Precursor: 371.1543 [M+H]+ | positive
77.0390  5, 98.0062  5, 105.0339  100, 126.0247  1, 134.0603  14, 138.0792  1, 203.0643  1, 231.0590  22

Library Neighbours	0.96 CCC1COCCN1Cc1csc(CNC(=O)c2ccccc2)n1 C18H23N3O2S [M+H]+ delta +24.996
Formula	C19H22N4O2S
Fragments	231.0590 C12H11N2OS+, 134.0603 C8H8NO+, 105.0339 C7H5O+, 98.0062 C4H4NS+, 77.0390 C6H5+
Smiles	O=C(NCc1nc(CN2CCN3C(=O)CCC3C2)cs1)c1ccccc1
Instrument	Bruker timsTOF Pro 2
Collision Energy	40 eV
Ccs	185.1
